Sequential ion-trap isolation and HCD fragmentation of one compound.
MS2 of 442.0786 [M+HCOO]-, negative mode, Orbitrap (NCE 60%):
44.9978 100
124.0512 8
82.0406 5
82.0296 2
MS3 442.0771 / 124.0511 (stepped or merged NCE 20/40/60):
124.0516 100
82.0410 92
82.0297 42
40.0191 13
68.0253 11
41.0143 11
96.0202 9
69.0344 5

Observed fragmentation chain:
C19H16ClF3N3O4-, minus C14H10ClF3O3 gives C5H6N3O-
1. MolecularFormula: C18H15ClF3N3O2
2. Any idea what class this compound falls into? Diphenylethers
3. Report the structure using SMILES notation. CC(O)(Cn1cncn1)c1ccc(Oc2ccc(Cl)cc2)cc1C(F)(F)F
4. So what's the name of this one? Mefentrifluconazole
